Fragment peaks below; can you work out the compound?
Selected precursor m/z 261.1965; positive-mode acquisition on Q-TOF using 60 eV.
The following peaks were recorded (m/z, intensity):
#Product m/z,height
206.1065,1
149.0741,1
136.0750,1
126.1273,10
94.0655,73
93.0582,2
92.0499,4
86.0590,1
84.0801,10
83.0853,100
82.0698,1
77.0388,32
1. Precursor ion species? [M+H]+
2. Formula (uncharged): C16H24N2O
3. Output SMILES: CN(CCC(=O)Nc1ccccc1)C1CCCCC1
